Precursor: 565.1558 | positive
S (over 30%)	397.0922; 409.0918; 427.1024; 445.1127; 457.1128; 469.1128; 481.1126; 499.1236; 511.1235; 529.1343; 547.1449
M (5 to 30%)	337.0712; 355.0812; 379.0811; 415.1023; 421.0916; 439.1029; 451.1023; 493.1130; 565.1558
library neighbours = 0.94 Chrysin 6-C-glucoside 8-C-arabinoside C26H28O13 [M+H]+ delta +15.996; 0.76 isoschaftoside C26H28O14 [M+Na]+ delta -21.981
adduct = [M+H]+
neutral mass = 564.1479
formula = C26H28O14
np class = Shikimates and Phenylpropanoids > Flavonoids > Flavones
smiles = O=c1cc(-c2ccc(O)cc2)oc2c(C3OCC(O)C(O)C3O)c(O)c(C3OC(CO)C(O)C(O)C3O)c(O)c12
name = Vicenin 3
instrument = Orbitrap ID-X
collision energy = NCE 20%
